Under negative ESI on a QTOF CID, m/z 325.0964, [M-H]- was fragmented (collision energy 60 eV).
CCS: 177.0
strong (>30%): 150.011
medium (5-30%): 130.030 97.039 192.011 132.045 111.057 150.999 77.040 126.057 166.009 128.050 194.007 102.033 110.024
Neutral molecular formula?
C15H19ClN2O4
Best-matching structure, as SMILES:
CCC(C)(NC(=O)CNC(=O)c1cccc(Cl)c1)C(=O)OC
